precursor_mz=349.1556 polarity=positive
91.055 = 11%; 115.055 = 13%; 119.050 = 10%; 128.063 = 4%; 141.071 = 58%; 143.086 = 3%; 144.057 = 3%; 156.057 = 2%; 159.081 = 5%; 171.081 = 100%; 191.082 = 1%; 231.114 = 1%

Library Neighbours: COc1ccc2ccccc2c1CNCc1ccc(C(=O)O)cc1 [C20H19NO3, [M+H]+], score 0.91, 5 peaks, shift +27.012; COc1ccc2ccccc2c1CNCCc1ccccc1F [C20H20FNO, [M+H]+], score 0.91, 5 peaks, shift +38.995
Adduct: [M+H]+
Formula: C21H20N2O3
Rdbe: 13
Smiles: COc1ccc2ccccc2c1CNC(=O)NC1COc2ccccc21
Instrument: Bruker timsTOF Pro 2
Collision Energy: 20/40/60 eV combined
Ccs: 175.1
